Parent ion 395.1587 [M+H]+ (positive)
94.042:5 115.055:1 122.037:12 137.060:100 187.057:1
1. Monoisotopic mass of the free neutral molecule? 394.1504
2. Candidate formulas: C20H21F3N2O3 (+2.5 ppm), C20H24F2N2O2S (-3.1 ppm), C11H27FN4O8S (-4.9 ppm); 138 CHNOPSFCl formulas within 10 ppm
3. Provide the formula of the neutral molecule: C20H21F3N2O3
4. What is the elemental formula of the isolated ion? C20H22F3N2O3+
5. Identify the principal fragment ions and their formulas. 122.037 C7H6O2+
6. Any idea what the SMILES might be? C1(NC(=O)N(C)Cc2ccc(OC(F)F)c(OC)c2)CC1c1ccc(F)cc1
7. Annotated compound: 1-{[4-(difluoromethoxy)-3-methoxyphenyl]methyl}-3-[(1R,2S)-2-(4-fluorophenyl)cyclopropyl]-1-methylurea
8. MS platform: Bruker timsTOF Pro 2
9. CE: 60 eV
10. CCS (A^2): 193.1
